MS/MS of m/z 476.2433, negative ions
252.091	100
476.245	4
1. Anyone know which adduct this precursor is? [M-H]-
2. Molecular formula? C24H36ClN5O3
3. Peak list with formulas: 252.091 C12H15ClN3O-
4. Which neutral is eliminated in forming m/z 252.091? C12H20N2O2
5. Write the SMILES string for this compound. CCC(CC)C(=O)N1CCC(NC(=O)N2CCN(CC(=O)Nc3ccccc3Cl)CC2)CC1
6. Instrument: Orbitrap ID-X
7. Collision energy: NCE 15
